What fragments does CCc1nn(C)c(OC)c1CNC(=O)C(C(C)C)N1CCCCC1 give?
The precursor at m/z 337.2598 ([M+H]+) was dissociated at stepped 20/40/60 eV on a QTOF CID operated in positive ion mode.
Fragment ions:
**≤ 5 %** 197.166 [C11H21N2O+]
**5–30 %** 337.261 [C18H33N4O2+] 140.144 [C9H18N+] 138.080 [C7H10N2O+] 137.072 [C7H9N2O+] 123.056 [C6H7N2O+]
**> 30 %** 153.103 [C8H13N2O+]
Collision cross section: 187.1
